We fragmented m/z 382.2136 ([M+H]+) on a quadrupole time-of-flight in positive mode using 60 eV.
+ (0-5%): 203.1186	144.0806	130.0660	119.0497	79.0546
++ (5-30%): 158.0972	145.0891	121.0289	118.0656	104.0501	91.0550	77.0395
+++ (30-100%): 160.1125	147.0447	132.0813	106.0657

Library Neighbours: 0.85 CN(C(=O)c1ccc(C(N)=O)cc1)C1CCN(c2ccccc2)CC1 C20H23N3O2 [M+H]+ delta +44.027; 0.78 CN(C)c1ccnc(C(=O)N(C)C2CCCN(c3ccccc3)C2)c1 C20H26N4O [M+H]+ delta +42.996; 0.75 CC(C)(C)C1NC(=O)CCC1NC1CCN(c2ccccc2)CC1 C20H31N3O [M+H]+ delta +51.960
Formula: C22H27N3O3
Fragments: 160.1125 C11H14N+; 147.0447 C9H7O2+; 106.0657 C7H8N+
Diagnostic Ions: 77.0395 = phenyl
Groups: aniline nitrogen, urea, benzene ring, piperidine
Smiles: CN(CC1COc2ccccc2O1)C(=O)NC1CCN(c2ccccc2)CC1
